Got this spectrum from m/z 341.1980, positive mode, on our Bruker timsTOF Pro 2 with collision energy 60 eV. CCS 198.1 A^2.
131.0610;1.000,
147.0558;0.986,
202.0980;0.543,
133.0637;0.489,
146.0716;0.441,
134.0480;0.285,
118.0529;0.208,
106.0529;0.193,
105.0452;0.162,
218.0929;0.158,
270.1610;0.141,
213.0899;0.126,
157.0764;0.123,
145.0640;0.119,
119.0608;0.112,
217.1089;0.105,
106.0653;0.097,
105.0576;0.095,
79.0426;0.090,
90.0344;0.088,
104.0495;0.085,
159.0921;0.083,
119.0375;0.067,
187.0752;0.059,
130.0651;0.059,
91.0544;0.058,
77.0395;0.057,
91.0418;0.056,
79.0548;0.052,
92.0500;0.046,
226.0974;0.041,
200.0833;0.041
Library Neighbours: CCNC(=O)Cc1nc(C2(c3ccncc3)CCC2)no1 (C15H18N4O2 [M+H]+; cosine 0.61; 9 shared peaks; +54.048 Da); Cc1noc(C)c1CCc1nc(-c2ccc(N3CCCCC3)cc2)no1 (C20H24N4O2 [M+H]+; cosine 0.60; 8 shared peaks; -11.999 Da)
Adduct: [M+H]+
Formula: C19H24N4O2
Rdbe: 10
Smiles: CC(C)CC1CC1c1nc(-c2ccc(N3CCCNC3=O)cc2)no1
